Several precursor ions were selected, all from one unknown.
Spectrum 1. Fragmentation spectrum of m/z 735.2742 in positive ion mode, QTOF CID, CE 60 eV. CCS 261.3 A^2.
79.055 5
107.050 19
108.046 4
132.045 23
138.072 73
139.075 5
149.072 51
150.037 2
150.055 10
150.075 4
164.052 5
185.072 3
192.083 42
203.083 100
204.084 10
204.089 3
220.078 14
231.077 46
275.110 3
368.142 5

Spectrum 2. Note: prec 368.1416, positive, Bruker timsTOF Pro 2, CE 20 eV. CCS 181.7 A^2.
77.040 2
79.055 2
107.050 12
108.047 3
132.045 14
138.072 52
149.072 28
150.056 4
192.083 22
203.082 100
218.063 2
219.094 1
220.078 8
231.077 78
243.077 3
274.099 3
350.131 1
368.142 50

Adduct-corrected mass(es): 367.1335 from 735.2742 as [2M+H]+, 367.1343 from 368.1416 as [M+H]+.
Question: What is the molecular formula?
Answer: C20H18FN3O3
Question: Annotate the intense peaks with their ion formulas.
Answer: from the [2M+H]+ precursor, 132.045 C8H6NO+; 107.050 C7H7O+
Question: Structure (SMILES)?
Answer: Cc1cc(N2CC(c3nc(COc4ccccc4)no3)CC2=O)ccc1F
